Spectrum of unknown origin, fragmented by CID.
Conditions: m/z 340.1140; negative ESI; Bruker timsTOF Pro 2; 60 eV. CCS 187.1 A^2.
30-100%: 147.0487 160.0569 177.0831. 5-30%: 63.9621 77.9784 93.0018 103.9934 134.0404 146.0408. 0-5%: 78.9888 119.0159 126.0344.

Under [M-H]-, neutral M equals 340.1140 + 1.0073 = 341.1213 Da.
Taking C15H20FN3O3S from the 63 candidates at 10 ppm (+1.0 ppm error, RDBE 7).
Fragment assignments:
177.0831 C10H10FN2-, loss of C5H9NO3S
160.0569 C10H7FN-, loss of C5H12N2O3S
134.0404 C8H5FN-, loss of C7H14N2O3S
93.0018 C2H5O2S-, loss of C13H14FN3O
77.9784 CH2O2S-, loss of C14H17FN3O
63.9621 O2S-, loss of C15H19FN3O
Proposed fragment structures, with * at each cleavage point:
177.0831 *NCCc1c[nH]c2ccc(F)cc12
160.0569 *CCc1c[nH]c2ccc(F)cc12
134.0404 *c1c[nH]c2ccc(F)cc12
93.0018 *CS(C)(=O)=O
Everything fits CC(CS(C)(=O)=O)NC(=O)NCCc1c[nH]c2ccc(F)cc12, a C15H20FN3O3S molecule.
The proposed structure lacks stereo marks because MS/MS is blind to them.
